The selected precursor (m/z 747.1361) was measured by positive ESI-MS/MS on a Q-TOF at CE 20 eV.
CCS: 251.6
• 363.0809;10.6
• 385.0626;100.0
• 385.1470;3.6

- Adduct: [2M+Na]+
- MolecularFormula: C17H15FN2O4S
- In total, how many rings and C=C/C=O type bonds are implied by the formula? 11
